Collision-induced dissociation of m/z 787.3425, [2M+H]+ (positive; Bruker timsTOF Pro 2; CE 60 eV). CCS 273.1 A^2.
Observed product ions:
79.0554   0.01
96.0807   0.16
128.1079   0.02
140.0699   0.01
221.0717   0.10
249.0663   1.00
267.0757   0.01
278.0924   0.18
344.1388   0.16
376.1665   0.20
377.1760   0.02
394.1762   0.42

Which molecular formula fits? C22H23N3O4. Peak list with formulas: 394.1762 C22H24N3O4+, 376.1665 C22H22N3O3+, 344.1388 C21H18N3O2+, 278.0924 C16H12N3O2+, 249.0663 C15H9N2O2+, 221.0717 C14H9N2O+, 96.0807 C6H10N+. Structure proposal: COCC1(O)CCN(C(=O)c2nn(-c3ccccc3)c(=O)c3ccccc23)CC1. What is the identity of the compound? 4-[4-hydroxy-4-(methoxymethyl)piperidine-1-carbonyl]-2-phenyl-1,2-dihydrophthalazin-1-one.
